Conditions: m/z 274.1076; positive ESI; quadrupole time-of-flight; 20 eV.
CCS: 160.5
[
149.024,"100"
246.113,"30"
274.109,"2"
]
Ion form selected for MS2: [M+H-CH3OH]+
Candidate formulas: C16H19NO5 (+0.7 ppm), C17H15N5O (-3.7 ppm), C9H16FN7O4 (+5.8 ppm), C20H19NS (+8.9 ppm), C12H15N7O3 (+9.5 ppm); 30 CHNOPSFCl formulas within 10 ppm
Give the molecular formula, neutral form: C16H19NO5
Interpreted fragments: 246.113 C14H16NO3+, 149.024 C8H5O3+
Identify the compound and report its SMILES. COC(=O)C1(NC(=O)c2ccc3c(c2)OCO3)CCCCC1
